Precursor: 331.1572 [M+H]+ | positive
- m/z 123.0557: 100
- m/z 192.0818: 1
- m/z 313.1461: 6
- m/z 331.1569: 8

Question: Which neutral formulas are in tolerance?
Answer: C18H23N2O2P (+0.6 ppm), C17H19FN4O2 (+2.2 ppm), C17H28ClO2P (-4.9 ppm), C12H19F5N4O (+6.1 ppm), C15H18F4N4 (+9.6 ppm); 50 CHNOPSFCl formulas within 10 ppm
Question: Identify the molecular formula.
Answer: C17H19FN4O2
Question: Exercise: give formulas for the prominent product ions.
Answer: 313.1461 C17H18FN4O+, 123.0557 C6H7N2O+
Question: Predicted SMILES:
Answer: Cc1c(C(=O)NC2CCN(Cc3ccc(F)cc3)C2=O)cnn1C
Question: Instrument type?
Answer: Bruker timsTOF Pro 2
Question: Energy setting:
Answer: 20 eV
Question: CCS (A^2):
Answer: 180.4
